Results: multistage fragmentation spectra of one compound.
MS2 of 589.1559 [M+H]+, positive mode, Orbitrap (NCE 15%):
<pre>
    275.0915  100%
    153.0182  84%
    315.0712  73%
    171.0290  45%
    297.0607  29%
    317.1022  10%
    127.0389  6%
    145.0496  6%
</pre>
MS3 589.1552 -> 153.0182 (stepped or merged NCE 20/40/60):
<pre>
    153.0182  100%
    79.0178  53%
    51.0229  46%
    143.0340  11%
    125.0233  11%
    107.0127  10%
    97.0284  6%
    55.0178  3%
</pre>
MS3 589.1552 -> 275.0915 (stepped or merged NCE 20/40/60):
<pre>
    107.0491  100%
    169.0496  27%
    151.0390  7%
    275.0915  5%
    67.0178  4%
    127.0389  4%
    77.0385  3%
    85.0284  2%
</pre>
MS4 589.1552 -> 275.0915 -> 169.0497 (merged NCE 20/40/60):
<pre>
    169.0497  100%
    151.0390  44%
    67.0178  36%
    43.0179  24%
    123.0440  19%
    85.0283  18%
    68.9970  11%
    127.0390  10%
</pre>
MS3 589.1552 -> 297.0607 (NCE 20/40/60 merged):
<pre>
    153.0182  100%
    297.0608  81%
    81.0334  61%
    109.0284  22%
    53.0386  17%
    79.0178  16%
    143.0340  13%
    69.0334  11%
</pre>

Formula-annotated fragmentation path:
C28H29O14+ -(C21H24O10)-> C7H5O4+
C28H29O14+ -(C13H14O9)-> C15H15O5+ -(C7H6O)-> C8H9O4+
C28H29O14+ -(C15H16O6)-> C13H13O8+
Formula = C28H28O14
Class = Flavonoids / Flavonoid glycosides
Smiles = c1cc(CCC(=O)c2c(O)cc(OC3OC(COC(=O)c4cc(O)c(O)c(O)c4)C(O)C(O)C3O)cc2O)ccc1O
